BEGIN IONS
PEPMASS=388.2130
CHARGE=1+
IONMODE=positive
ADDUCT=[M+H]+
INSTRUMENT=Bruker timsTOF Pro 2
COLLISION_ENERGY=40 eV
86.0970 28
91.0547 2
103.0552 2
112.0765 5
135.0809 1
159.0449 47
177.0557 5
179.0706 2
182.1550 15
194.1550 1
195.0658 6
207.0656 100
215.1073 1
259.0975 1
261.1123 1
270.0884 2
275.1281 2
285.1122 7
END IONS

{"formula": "C22H29NO5", "smiles": "COc1c(C)c2c(c(O)c1CC=C(C)CCC(=O)N1CCCCC1)C(=O)OC2"}
